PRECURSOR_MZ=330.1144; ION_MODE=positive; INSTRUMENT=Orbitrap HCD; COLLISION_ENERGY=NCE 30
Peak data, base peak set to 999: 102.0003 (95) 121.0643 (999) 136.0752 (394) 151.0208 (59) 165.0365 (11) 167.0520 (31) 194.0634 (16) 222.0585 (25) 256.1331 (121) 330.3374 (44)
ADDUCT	[M+H]+
FORMULA	C18H19NO3S
SMILES	COc1ccc(C2SCC(=O)N2Cc2cccc(OC)c2)cc1
